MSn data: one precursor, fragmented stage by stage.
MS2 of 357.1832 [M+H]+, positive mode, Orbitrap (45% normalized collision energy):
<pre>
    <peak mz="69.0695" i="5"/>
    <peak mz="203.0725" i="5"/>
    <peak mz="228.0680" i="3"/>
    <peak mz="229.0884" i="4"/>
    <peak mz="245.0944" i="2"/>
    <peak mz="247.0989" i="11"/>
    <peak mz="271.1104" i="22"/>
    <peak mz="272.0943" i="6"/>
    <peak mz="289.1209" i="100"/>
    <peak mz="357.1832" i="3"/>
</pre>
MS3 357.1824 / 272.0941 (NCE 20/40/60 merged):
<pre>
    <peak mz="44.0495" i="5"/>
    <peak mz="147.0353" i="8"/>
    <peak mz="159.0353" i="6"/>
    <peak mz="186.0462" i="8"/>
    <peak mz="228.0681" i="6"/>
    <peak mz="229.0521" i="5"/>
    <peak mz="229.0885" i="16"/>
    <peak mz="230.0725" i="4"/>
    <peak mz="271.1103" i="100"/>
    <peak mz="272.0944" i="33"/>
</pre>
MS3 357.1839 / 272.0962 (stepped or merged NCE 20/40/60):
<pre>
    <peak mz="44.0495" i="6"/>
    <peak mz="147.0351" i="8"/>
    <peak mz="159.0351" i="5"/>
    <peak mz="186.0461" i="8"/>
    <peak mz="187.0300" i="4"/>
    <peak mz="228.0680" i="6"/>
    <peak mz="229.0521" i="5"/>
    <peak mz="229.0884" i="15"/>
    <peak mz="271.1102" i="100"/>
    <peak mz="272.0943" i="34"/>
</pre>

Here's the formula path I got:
C18H22FN6O+, minus C5H11N gives C13H11FN5O+
C18H22FN6O+, minus C5H11N gives C13H11FN5O+
1. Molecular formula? C18H21FN6O
2. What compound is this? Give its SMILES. n1c(NC2CCCC2)nc(NCCO)c2cnn(-c3ccc(F)cc3)c12
